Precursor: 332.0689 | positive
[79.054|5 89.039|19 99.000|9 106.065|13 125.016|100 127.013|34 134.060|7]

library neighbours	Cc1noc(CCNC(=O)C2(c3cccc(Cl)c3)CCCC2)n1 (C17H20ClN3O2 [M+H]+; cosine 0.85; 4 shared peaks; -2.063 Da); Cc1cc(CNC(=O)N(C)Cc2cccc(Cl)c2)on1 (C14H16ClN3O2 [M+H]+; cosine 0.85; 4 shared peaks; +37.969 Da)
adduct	[M+H]+
candidate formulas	C17H14ClNO4 (+1.5 ppm), C13H12F3N3O2S (+4.2 ppm), C17H15Cl2N3 (-8.1 ppm); 81 CHNOPSFCl formulas within 10 ppm
formula	C17H14ClNO4
precursor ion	C17H15ClNO4+
smiles	O=C(O)C1CN(C(=O)Cc2ccccc2Cl)c2ccccc2O1
name	4-[2-(2-chlorophenyl)acetyl]-3,4-dihydro-2H-1,4-benzoxazine-2-carboxylic acid
instrument	Bruker timsTOF Pro 2
collision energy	60 eV
ccs	167.4
